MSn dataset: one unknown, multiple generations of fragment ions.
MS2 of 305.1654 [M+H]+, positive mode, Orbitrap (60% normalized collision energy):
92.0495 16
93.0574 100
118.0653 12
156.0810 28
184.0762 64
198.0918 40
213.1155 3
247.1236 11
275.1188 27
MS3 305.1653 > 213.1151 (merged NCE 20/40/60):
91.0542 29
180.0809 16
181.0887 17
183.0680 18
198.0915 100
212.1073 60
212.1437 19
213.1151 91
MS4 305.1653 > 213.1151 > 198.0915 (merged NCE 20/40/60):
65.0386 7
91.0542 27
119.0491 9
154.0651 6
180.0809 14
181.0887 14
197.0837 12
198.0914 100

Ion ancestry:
C20H21N2O+ -(C6H6N)-> C14H15NO+ -(CH3)-> C13H12NO+
- Chemical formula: C20H20N2O
- SMILES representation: C1(=O)C(=Cc2cccnc2)CC(CC)CC1=Cc1cccnc1
